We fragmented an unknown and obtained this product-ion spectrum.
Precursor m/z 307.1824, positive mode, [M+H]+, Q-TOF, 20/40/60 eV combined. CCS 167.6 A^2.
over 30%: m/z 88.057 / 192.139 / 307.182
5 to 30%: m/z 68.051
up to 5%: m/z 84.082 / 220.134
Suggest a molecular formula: C17H23FN2O2
Output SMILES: COc1cccc(C2CCN(C(=O)C3CC(F)CN3)CC2)c1
